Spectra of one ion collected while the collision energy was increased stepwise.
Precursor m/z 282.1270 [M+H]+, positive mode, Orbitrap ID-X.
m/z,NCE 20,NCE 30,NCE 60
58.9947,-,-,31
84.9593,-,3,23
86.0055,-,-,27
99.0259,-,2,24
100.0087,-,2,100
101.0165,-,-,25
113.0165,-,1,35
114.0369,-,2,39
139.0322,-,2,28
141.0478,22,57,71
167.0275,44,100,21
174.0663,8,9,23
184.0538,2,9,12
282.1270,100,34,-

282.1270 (C13H20N3O2S+) dominates at low energy and 100.0087 (C3H4N2S+) at high energy.
{"fragments": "184.0538 C7H10N3OS+, 167.0275 C7H7N2OS+, 141.0478 C6H9N2S+, 139.0322 C6H7N2S+, 113.0165 C4H5N2S+, 101.0165 C3H5N2S+, 100.0087 C3H4N2S+, 86.0055 C3H4NS+", "formula": "C13H19N3O2S", "smiles": "CC(NC(=O)c1cnc(NC2CC2)s1)C1CCOC1"}
